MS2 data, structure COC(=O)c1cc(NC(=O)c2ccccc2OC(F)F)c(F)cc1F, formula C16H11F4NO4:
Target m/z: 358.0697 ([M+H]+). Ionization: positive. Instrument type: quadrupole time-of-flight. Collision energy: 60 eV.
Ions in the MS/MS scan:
65.0386   18
93.0338   51
95.0293   7
111.0042   5
120.0245   7
121.0288   100
123.0244   4
138.0153   5
138.9996   19
154.9940   19
156.0018   26
158.0209   5
171.0254   14
175.0355   20
182.0404   4
186.0165   6
198.0361   13
202.0470   24
218.0422   12
230.0414   6
Ion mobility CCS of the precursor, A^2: 175.6
